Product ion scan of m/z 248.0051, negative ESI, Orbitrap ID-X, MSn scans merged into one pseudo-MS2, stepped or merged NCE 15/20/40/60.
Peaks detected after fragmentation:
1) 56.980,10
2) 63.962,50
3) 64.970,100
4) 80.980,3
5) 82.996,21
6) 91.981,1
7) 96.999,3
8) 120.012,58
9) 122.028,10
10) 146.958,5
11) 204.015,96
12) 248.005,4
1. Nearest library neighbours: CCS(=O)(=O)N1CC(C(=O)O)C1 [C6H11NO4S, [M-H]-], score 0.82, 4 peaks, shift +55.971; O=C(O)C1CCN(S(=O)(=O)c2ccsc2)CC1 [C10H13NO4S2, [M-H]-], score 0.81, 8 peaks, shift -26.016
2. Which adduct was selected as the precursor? [M-H]-
3. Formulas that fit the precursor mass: C5H7ClF3N3O3 (-1.7 ppm), C8H11NO4S2 (-2.3 ppm), C8H6ClF2N3O2 (+2.9 ppm); 15 CHNOPSFCl formulas within 5 ppm
4. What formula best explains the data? C8H11NO4S2
5. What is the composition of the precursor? C8H10NO4S2-
6. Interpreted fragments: 204.015 C7H10NO2S2-, 146.958 C4H3O2S2-, 122.028 C3H8NO2S-, 120.012 C3H6NO2S-, 82.996 C4H3S-, 80.980 C4HS-, 64.970 HO2S-, 63.962 O2S-
7. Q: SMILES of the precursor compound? CCCNS(=O)(=O)c1csc(C(=O)O)c1
